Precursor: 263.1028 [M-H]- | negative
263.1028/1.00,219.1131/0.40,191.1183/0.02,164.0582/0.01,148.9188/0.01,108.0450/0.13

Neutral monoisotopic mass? 264.1110. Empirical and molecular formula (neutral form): C13H16N2O4. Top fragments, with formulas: 219.1131 C12H15N2O2-, 108.0450 C6H6NO-. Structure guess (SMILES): Cn1ccc(C(=O)N2CCC(C(=O)O)CC2)cc1=O. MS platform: Orbitrap ID-X. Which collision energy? 20% (normalized).
